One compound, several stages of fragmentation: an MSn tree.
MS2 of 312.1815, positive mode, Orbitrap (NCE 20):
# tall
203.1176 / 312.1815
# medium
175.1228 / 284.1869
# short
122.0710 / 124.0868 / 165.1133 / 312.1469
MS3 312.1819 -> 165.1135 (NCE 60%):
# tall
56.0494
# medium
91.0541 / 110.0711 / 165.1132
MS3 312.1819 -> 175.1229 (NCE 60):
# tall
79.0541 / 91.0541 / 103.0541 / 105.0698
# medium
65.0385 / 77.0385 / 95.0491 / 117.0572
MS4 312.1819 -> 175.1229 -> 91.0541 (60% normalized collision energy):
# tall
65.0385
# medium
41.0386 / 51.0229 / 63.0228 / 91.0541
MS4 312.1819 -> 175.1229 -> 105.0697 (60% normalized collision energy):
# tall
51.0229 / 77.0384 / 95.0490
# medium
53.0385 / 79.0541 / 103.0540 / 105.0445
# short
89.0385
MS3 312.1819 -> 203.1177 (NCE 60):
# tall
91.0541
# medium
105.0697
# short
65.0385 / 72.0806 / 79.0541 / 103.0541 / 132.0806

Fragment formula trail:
C17H22N5O+ -(C9H9NO)-> C8H13N4+
C17H22N5O+ -(C6H7N3O)-> C11H15N2+ -(C4H8N2)-> C7H7+
C17H22N5O+ -(C6H7N3O)-> C11H15N2+ -(C3H6N2)-> C8H9+
C17H22N5O+ -(C5H7N3)-> C12H15N2O+
- which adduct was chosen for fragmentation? [M+H]+
- Proposed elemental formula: C17H21N5O
- Structure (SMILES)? O=C1CN(Cc2nnc3n2CCC3)CCN1Cc1ccccc1
